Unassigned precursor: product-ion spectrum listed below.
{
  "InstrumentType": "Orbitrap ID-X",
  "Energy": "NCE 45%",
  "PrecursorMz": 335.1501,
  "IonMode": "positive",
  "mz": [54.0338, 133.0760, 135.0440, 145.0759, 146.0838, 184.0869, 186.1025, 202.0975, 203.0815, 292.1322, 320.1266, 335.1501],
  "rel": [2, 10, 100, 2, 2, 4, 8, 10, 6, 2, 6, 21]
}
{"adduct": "[M+H]+", "neutral_mass": "334.1430", "fragments": "320.1266 C18H16N4O2+; 203.0815 C11H11N2O2+; 133.0760 C8H9N2+", "formula": "C19H18N4O2", "rdbe": "13", "smiles": "n1oc(-c2ccc(OC)cc2)nc1CCn1c(C)nc2ccccc21"}
